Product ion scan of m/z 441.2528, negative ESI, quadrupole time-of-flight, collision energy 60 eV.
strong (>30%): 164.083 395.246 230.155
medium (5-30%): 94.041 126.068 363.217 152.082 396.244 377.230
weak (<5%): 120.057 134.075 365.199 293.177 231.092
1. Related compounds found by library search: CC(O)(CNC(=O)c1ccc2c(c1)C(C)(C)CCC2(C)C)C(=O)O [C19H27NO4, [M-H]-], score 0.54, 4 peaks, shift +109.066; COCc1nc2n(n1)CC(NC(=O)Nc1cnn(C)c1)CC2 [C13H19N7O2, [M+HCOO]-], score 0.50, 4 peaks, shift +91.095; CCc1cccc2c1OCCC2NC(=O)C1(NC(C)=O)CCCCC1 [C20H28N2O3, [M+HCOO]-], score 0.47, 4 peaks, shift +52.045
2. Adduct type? [M+HCOO]-
3. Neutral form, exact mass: 396.2525
4. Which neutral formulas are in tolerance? C20H42ClO3P (-3.6 ppm), C23H32N4O2 (+5.2 ppm), C25H33FN2O (-7.8 ppm), C27H37Cl (-9.5 ppm); 42 CHNOPSFCl formulas within 10 ppm
5. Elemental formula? C23H32N4O2
6. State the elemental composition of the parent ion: C24H33N4O4-
7. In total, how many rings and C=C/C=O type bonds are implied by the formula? 10
8. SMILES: COCc1nc2n(n1)CC(NC(=O)c1ccc3c(c1)C(C)(C)CCC3(C)C)CC2
